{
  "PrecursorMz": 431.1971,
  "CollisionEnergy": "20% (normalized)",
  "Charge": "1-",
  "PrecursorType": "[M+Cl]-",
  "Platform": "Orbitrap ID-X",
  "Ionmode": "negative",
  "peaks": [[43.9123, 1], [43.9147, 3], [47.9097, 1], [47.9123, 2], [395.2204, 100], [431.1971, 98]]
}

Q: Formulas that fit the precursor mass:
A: C18H37O7P (0.0 ppm), C21H28N6O2 (+0.8 ppm), C16H29ClN10 (+3.0 ppm), C26H30F2O (+3.1 ppm), C20H33ClN4O2 (-3.8 ppm); 30 CHNOPSFCl formulas within 5 ppm
Q: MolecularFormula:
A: C21H28N6O2
Q: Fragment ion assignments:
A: 395.2204 C21H27N6O2-
Q: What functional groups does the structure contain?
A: amide; benzene ring; piperidine
Q: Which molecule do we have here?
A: N-[1-(3-phenylpropanoyl)piperidin-4-yl]-5H,6H,7H,8H,9H-[1,2,3,4]tetrazolo[1,5-a]azepine-7-carboxamide
Q: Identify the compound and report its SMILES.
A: O=C(NC1CCN(C(=O)CCc2ccccc2)CC1)C1CCc2nnnn2CC1
